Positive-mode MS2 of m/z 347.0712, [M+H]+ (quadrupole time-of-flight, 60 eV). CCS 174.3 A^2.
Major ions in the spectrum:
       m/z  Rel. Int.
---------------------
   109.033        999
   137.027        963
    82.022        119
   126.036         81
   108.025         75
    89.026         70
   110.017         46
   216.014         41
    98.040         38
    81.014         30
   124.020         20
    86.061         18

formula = C13H15FN2O6S
smiles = CS(=O)(=O)Nc1cc(C(=O)N2CCOCC2C(=O)O)ccc1F
